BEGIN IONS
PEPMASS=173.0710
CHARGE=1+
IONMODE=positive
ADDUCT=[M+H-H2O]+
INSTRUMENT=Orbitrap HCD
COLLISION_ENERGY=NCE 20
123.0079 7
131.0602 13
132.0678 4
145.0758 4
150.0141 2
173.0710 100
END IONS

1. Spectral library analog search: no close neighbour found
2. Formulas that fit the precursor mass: C10H10N2O2 (+0.3 ppm), C5H11ClN6 (+4.8 ppm)
3. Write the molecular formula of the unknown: C10H10N2O2
4. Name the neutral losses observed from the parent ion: CO (carbon monoxide) to 145.0758
5. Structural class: Organoheterocyclic compounds > Benzimidazoles
6. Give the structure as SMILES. c1ccc2nc(CCC(=O)O)[nH]c2c1
7. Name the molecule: Procodazole
